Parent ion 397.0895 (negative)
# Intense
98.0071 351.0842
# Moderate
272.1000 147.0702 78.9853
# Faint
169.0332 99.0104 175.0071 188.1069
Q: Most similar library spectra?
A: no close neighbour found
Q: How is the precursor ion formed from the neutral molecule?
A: [M+HCOO]-
Q: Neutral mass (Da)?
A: 352.0915
Q: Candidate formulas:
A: C12H16F3N4O3P (+0.2 ppm), C16H20N2O3S2 (-0.7 ppm), C14H11F3N6O2 (+4.9 ppm), C19H11F3N4 (-6.5 ppm), C15H17ClN4O4 (-7.2 ppm); 121 CHNOPSFCl formulas within 10 ppm
Q: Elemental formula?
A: C16H20N2O3S2
Q: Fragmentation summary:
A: 351.0842 C16H19N2O3S2-; 169.0332 C8H9O2S-; 98.0071 C4H4NS-; 78.9853 CH3O2S-
Q: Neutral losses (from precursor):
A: CH2O2 (formic acid from the adduct) to 351.0842
Q: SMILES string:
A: Cc1cnc(C(C)(C)NC(=O)c2cccc(CS(C)(=O)=O)c2)s1
Q: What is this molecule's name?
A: 3-(methanesulfonylmethyl)-N-[2-(5-methyl-1,3-thiazol-2-yl)propan-2-yl]benzamide
Q: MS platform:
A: Bruker timsTOF Pro 2
Q: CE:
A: 40 eV
Q: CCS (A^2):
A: 194.1
